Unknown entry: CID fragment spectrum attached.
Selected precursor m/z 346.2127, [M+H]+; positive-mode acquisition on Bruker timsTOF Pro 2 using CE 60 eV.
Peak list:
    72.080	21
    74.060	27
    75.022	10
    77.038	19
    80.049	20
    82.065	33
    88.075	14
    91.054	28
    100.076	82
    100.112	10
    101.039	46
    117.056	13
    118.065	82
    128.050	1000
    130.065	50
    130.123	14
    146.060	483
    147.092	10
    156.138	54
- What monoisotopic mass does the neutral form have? 345.2052
- Molecular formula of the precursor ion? C19H28N3O3+
- Label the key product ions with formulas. 156.138 C9H18NO+, 146.060 C9H8NO+, 130.065 C9H8N+, 128.050 C9H6N+, 118.065 C8H8N+, 101.039 C8H5+, 100.076 C5H10NO+, 82.065 C5H8N+
- m/z 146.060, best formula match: C9H8NO+
- What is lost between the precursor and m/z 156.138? C10H10N2O2
- Are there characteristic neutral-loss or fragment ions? 100.076 = methylene-morpholinium, 91.054 = benzyl/tropylium
- Suggest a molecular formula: C19H27N3O3
- Rings/DBs: 8
- Which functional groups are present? amide, lactam, tertiary amine, benzene ring, morpholine
- Inferred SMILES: c1cccc2c1C(C(=O)NCC1CN(CC(C)C)CCO1)CC(=O)N2
